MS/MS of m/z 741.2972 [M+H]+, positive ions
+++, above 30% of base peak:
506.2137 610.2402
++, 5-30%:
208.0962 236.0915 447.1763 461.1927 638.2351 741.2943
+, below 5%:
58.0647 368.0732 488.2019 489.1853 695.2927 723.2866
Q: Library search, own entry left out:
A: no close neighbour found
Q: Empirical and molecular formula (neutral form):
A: C37H48N4O8S2
Q: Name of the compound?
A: Odevixibat
Q: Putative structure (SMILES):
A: CCCCC1(CCCC)CN(c2ccccc2)c2cc(SC)c(OCC(=O)NC(C(=O)NC(CC)C(=O)O)c3ccc(O)cc3)cc2S(=O)(=O)N1
Q: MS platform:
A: Orbitrap ID-X
Q: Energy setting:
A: NCE 15%
